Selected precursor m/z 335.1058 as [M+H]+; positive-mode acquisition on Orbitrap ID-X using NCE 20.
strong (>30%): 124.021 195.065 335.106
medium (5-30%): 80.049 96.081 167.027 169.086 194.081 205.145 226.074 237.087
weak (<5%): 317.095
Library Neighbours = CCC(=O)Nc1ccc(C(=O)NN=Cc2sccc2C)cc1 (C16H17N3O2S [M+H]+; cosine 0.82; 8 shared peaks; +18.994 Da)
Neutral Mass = 334.0987
Formula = C16H18N2O4S
Smiles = COc1cc(C(=O)NN=Cc2ccsc2C)cc(OC)c1OC
Name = 3,4,5-trimethoxy-N'-[(2-methyl-3-thienyl)methylene]benzohydrazide
